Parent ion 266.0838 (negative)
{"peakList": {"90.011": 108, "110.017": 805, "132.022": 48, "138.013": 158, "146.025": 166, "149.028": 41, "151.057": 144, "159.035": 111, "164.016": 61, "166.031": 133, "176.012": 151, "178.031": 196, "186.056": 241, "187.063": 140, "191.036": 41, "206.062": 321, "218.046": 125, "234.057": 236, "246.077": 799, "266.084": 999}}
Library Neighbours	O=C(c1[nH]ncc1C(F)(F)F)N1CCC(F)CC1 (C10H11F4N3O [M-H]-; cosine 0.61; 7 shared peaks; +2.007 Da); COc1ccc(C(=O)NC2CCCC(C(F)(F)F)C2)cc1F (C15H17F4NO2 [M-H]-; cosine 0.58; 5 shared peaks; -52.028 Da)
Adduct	[M-H]-
Neutral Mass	267.0907
Formula	C13H14FNO4
Smiles	COC(=O)CN(C(=O)c1ccc(O)cc1F)C1CC1
Name	methyl 2-[N-cyclopropyl-1-(2-fluoro-4-hydroxyphenyl)formamido]acetate
Instrument	Bruker timsTOF Pro 2
Collision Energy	stepped 20/40/60 eV
Ccs	160.9
